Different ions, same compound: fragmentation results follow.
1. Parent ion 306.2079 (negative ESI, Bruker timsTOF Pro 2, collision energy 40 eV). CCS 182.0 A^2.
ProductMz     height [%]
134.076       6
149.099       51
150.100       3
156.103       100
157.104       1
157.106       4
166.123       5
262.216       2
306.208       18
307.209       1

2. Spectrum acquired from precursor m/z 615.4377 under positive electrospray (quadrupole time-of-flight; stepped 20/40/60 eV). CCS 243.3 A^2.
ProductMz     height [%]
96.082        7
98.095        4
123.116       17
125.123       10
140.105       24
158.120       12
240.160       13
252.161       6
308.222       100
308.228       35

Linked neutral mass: 307.2152 from 306.2079 as [M-H]-, 307.2152 from 615.4377 as [2M+H]+
1. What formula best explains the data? C18H29NO3
2. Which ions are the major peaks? from the [M-H]- precursor, 166.123 C10H16NO-; 156.103 C8H14NO2-; 149.099 C10H13O-
3. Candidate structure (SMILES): CC(C)=CC1C(C(=O)N2CCCC(CCC(=O)O)C2)C1(C)C
